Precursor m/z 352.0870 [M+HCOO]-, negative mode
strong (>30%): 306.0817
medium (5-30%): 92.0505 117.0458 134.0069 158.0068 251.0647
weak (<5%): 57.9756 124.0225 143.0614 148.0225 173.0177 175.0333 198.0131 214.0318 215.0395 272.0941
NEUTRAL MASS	307.0892
CANDIDATE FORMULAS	C16H13N5S (-1.2 ppm), C13H14FN5OS (-4.9 ppm), C11H17NO9 (-5.0 ppm); 22 CHNOPSFCl formulas within 5 ppm
FORMULA	C16H13N5S
GROUPS	aniline nitrogen, benzene ring, pyrazole, thiazole
SMILES	Nc1[nH]nc(Nc2ccccc2)c1-c1nc2ccccc2s1
INSTRUMENT	Orbitrap ID-X, MSn scans merged into one pseudo-MS2
COLLISION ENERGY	NCE 15/20/40/60 merged
